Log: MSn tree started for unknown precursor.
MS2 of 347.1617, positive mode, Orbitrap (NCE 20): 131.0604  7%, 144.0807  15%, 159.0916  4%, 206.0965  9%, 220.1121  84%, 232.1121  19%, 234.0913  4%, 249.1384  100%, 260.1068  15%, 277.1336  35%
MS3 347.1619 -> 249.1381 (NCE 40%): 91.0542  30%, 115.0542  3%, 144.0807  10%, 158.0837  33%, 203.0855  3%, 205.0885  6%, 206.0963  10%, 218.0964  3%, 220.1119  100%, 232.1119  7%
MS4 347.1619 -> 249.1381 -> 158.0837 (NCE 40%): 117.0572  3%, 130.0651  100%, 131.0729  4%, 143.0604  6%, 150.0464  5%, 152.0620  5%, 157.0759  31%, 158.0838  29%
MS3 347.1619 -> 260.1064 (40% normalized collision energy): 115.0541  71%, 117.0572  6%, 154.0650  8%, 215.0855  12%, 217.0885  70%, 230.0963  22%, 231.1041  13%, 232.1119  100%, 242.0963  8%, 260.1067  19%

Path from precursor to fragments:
C19H19N6O+ -(C2H2N4O)-> C17H17N2+ -(C7H7)-> C10H10N2+
C19H19N6O+ -(CH5N5)-> C18H14NO+
Adduct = [M+H]+
Formula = C19H18N6O
Smiles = c1cccc2[nH]cc(CCNC(=O)C(c3ccccc3)n3cnnn3)c12
Name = EiM08-18158
